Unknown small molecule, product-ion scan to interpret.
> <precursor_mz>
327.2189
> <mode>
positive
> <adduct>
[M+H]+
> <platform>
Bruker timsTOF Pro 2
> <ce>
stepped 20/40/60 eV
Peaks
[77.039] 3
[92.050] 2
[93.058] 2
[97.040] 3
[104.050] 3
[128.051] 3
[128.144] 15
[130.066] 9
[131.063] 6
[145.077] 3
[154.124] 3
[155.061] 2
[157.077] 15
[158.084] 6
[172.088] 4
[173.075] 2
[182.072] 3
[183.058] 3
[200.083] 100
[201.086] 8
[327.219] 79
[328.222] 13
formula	C19H26N4O
smiles	CCC1CCCN(C(=O)Nc2cn(-c3ccccc3)nc2C)CC1
